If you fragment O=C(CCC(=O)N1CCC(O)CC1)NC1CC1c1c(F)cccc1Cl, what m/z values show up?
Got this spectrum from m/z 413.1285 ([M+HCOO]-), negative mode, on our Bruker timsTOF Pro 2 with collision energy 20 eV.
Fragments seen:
MZ, RelativeIntensity, annotation
368.1224, 6, 
367.1236, 33, C18H21ClFN2O3-
347.1172, 100, C18H20ClN2O3-
266.0371, 3, 
246.0400, 3, 
246.0332, 19, C13H9ClNO2-
164.0287, 3, 
CCS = 195.7
